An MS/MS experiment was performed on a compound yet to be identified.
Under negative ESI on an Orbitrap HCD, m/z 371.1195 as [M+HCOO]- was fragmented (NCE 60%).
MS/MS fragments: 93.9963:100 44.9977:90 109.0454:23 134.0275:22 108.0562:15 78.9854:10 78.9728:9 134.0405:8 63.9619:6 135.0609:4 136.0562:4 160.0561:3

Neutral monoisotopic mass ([M+HCOO]-): 371.1195 - 44.9982 = 326.1213 Da
Against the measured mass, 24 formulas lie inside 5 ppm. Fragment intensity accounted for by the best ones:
C14H19FN4O2S +0.1 ppm, 100%
C9H20ClFN8S +2.7 ppm, 100%
C11H20F2N4O3S -3.4 ppm, 100%
Candidates C14H19FN4O2S and C9H20ClFN8S share identical fragment coverage; final call C14H19FN4O2S (+0.1 ppm, RDBE 7).
Annotated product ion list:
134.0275 C4H8NO2S-, loss of C11H12FN3O2
109.0454 C7H6F-, loss of C8H14N4O4S
108.0562 C5H6N3-, loss of C10H14FNO4S
93.9963 CH4NO2S-, loss of C14H16FN3O2
78.9854 CH3O2S-, loss of C14H17FN4O2
78.9728 HNO2S-, loss of C15H19FN3O2
63.9619 O2S-, loss of C15H20FN4O2
Product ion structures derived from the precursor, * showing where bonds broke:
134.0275 *C(C)(C)NS(C)(=O)=O
109.0454 *c1ccc(F)cc1C
108.0562 *n1cc(C(*)(C)C)nn1
93.9963 *NS(C)(=O)=O
Identified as Cc1cc(F)ccc1Cn1cc(C(C)(C)NS(C)(=O)=O)nn1 (molecular formula C14H19FN4O2S).
